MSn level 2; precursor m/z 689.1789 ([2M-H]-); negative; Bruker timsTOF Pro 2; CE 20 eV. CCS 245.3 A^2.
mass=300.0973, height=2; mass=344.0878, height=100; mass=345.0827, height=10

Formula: C14H14F3N3O4
